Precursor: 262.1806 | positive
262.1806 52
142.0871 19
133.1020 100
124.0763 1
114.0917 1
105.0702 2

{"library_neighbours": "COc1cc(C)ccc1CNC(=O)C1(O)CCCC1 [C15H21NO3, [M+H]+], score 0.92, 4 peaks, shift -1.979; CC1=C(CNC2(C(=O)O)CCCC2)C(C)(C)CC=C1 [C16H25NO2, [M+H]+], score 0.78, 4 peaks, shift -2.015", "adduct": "[M+H]+", "formula": "C16H23NO2", "smiles": "C1(C(C)C(=O)O)CN(Cc2cccc(CCC)c2)C1", "name": "2-{1-[(3-propylphenyl)methyl]azetidin-3-yl}propanoic acid", "instrument": "Bruker timsTOF Pro 2", "collision_energy": "20 eV", "ccs": "163.3"}
